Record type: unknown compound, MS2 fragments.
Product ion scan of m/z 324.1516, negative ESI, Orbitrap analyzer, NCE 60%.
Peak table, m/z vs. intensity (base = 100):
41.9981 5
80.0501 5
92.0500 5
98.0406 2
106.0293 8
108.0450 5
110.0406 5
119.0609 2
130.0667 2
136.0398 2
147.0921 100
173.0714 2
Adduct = [M-H]-
Neutral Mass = 325.1602
Precursor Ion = C16H20F2N3O2-
Diagnostic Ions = 41.9981 = cyanate
Formula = C16H21F2N3O2
Rdbe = 7
Smiles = O=C(Nc1cnc2c(c1)CCCC2)N1CCC(F)(F)C(CO)C1
